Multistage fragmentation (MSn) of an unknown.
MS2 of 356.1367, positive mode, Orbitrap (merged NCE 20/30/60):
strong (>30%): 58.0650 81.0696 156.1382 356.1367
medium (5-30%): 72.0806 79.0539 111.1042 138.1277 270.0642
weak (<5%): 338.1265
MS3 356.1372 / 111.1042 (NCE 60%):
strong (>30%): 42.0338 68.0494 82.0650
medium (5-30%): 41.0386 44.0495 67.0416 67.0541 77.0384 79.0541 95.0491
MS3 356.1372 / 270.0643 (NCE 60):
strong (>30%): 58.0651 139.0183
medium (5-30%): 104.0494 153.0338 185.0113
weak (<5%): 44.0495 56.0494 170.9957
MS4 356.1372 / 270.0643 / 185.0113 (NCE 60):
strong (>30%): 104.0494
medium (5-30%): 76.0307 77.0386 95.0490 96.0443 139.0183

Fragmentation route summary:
C16H23ClN3O4+, minus C9H10ClN2O4 gives C7H13N+
C16H23ClN3O4+, minus C5H10O gives C11H13ClN3O3+, minus C4H7NO gives C7H6ClN2O2+
1. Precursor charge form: [M+H]+
2. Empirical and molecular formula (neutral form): C16H22ClN3O4
3. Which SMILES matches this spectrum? CC(C(=O)Nc1cc([N+](=O)[O-])ccc1Cl)N(C)CC1CCCC1O
